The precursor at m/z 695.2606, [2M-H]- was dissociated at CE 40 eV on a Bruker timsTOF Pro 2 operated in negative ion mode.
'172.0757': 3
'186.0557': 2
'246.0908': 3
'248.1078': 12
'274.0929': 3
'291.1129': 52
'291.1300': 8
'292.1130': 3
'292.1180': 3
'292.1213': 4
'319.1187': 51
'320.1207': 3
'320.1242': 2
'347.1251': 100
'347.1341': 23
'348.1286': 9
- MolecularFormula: C18H16N6O2
- What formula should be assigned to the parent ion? C36H31N12O4-
- Candidate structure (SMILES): O=C(NC1CCN(c2ccccc2)C1=O)c1ccc(-c2nnn[nH]2)cc1
